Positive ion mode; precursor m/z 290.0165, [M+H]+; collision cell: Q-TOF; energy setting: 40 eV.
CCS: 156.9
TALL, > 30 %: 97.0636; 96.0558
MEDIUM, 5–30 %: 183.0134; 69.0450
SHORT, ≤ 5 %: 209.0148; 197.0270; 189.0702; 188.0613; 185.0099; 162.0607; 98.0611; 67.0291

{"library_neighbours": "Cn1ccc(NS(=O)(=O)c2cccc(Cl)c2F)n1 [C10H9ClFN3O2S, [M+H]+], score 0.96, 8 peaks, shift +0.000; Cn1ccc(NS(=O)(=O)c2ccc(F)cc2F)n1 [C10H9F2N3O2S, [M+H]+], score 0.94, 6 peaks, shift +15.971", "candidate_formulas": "C11H13ClNO2PS (-0.3 ppm), C10H9ClFN3O2S (+1.5 ppm), C15H6ClF2NO (-4.8 ppm), C12H10Cl2FNO2 (+6.8 ppm), C9H7NO10 (+7.7 ppm); 51 CHNOPSFCl formulas within 10 ppm", "formula": "C10H9ClFN3O2S", "precursor_ion": "C10H10ClFN3O2S+", "fragments": "96.0558 C4H6N3+, 69.0450 C3H5N2+", "rdbe": "7", "smiles": "Cn1ccc(NS(=O)(=O)c2ccc(Cl)cc2F)n1"}
